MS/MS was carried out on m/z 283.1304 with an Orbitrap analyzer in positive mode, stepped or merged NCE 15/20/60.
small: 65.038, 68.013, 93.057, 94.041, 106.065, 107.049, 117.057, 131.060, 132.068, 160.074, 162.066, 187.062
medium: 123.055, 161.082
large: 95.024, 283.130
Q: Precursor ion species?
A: [M+H]+
Q: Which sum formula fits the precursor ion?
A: C14H15N6O+
Q: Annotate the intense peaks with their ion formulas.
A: 161.082 C8H9N4+, 123.055 C6H7N2O+, 95.024 C4H3N2O+
Q: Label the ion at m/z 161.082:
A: C8H9N4+
Q: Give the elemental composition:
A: C14H14N6O
Q: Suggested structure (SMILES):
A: CCn1cc(C(=O)Nc2ccc(-n3ccnn3)cc2)cn1
Q: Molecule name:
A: 1-ethyl-N-[4-(1H-1,2,3-triazol-1-yl)phenyl]-1H-pyrazole-4-carboxamide
